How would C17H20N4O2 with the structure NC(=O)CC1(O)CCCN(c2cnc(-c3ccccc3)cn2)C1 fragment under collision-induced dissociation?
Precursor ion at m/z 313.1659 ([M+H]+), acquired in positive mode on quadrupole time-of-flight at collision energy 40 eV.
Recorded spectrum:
+++ (30-100%): [250.1347 [C16H16N3+], 184.0876 [C11H10N3+]]
++ (5-30%): [254.1294 [C15H16N3O+], 172.0878 [C10H10N3+], 128.0501]
+ (0-5%): [278.1300 [C17H16N3O+]]
CCS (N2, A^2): 174.7
